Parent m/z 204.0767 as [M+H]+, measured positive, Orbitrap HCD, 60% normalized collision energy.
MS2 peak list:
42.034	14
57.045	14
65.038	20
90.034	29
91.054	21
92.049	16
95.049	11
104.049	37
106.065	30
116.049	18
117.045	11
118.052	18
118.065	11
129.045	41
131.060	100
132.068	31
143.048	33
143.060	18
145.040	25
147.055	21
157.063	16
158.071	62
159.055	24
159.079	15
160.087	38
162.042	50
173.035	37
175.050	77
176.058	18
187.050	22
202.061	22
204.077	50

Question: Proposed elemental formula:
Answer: C10H9N3O2
Question: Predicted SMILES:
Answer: c1cc2c(NC)ncnc2cc1C(=O)O
